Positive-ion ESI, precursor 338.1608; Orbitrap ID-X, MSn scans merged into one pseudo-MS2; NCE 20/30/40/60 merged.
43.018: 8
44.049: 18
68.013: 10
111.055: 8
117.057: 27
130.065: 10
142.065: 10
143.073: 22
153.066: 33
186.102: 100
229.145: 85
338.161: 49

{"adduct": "[M+H]+", "candidate_formulas": "C18H27NOS2 (+0.3 ppm), C10H20F5N5O2 (-0.6 ppm), C18H19N5O2 (-1.0 ppm), C13H19F4N5O (+2.8 ppm); 19 CHNOPSFCl formulas within 5 ppm", "formula": "C18H19N5O2", "fragments": "229.145 C13H17N4+, 186.102 C11H12N3+, 153.066 C7H9N2O2+, 117.057 C8H7N+, 44.049 C2H6N+", "rdbe": "12", "smiles": "Cc1oncc1C(=O)NCCn1nc(-c2ccccn2)cc1C1CC1"}
